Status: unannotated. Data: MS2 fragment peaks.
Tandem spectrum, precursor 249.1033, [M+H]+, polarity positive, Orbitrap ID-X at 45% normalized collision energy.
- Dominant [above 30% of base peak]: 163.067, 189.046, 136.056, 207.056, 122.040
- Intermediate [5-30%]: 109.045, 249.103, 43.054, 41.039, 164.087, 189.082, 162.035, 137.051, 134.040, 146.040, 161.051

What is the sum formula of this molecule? C13H13FN2O2. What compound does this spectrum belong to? 1-(4-fluorophenyl)-5-(propan-2-yl)-1H-pyrazole-4-carboxylic acid. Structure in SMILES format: C(=O)(O)c1cnn(-c2ccc(F)cc2)c1C(C)C.
